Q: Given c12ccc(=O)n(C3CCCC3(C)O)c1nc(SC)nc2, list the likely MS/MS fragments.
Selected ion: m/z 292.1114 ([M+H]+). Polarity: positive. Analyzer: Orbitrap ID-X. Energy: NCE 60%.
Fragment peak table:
strong (>30%): 194.038 [C8H8N3OS+]
medium (5-30%): 81.070 [C6H9+] 121.039 135.055 148.050 [C7H6N3O+] 161.058 [C8H7N3O+] 164.045 178.061 179.015 [C7H5N3OS+]
weak (<5%): 79.054 [C6H7+] 146.035 [C7H4N3O+] 176.028 [C8H6N3S+]
